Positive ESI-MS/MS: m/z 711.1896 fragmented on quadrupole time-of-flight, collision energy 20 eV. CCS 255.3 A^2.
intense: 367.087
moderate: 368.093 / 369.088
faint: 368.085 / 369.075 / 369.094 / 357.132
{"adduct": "[2M+Na]+", "formula": "C18H17FN2O2S", "precursor_ion": "C36H34F2N4NaO4S2+"}
